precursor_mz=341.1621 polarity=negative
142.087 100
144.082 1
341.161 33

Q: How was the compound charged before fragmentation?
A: [M-H]-
Q: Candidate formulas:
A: C18H22N4O3 (+0.5 ppm), C11H22N10OS (-1.5 ppm), C13H22F4N4O2 (+4.3 ppm), C12H24F2N4O5 (-6.1 ppm); 48 CHNOPSFCl formulas within 10 ppm
Q: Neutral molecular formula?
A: C18H22N4O3
Q: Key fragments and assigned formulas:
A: 142.087 C7H12NO2-
Q: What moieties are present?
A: carboxylic acid; amide; benzene ring; piperidine
Q: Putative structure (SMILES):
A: Cc1c(CC(=O)N2CCCC(C)(C(=O)O)C2)nnn1-c1ccccc1
Q: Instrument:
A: Bruker timsTOF Pro 2
Q: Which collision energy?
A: stepped 20/40/60 eV
Q: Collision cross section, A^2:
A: 180.8
